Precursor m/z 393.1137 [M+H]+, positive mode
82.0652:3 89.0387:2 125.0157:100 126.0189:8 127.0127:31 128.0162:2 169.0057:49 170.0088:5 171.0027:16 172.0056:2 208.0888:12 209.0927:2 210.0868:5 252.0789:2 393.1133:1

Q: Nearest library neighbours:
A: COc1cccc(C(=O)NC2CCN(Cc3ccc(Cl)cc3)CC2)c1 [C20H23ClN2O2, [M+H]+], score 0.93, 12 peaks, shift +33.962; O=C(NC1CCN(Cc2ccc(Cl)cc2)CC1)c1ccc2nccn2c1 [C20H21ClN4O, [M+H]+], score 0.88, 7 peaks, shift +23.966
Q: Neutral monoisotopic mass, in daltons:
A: 392.1058
Q: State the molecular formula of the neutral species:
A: C20H22Cl2N2O2
Q: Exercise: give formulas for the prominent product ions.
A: 208.0888 C12H15ClN+, 169.0057 C8H6ClO2+, 125.0157 C7H6Cl+, 82.0652 C5H8N+
Q: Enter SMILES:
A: COc1ccc(Cl)cc1C(=O)NC1CCN(Cc2ccc(Cl)cc2)CC1
Q: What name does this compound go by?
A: 5-chloro-N-{1-[(4-chlorophenyl)methyl]piperidin-4-yl}-2-methoxybenzamide
Q: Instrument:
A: Bruker timsTOF Pro 2
Q: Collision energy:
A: 40 eV
Q: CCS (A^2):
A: 195.1
